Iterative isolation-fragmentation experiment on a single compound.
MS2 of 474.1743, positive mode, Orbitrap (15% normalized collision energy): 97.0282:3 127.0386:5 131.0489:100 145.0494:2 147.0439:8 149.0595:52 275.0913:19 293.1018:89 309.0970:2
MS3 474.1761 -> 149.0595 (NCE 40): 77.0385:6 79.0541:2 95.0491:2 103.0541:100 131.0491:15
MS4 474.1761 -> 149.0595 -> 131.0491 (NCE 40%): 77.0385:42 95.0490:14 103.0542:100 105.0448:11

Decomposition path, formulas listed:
C24H28NO9+ -(C15H19NO7)-> C9H9O2+ -(H2O)-> C9H7O+
adduct: [M+NH4]+
formula: C24H24O9
smiles: O=C(C=Cc1ccc(O)cc1)OCC1OC(OC(=O)C=Cc2ccccc2)C(O)C(O)C1O
